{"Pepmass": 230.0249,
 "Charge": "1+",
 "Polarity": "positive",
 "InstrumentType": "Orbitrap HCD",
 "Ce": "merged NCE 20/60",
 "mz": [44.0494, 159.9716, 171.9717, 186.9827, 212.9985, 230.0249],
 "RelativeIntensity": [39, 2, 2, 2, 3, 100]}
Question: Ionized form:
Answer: [M+H]+
Question: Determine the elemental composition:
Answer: C9H9Cl2N3
Question: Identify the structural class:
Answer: Benzenoids > Benzene and substituted derivatives > Halobenzenes
Question: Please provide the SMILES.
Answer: Clc1cccc(Cl)c1NC1=NCCN1
Question: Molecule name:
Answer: clonidine
